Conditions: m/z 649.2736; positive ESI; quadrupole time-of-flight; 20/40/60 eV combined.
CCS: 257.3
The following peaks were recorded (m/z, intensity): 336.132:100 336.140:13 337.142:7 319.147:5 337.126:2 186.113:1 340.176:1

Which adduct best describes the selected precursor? [2M+Na]+. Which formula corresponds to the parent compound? C17H19N3O3. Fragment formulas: 336.132 C17H19N3NaO3+. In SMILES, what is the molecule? O=C(C1CCOC1c1nccn1-c1ccccc1)N1CC(O)C1.
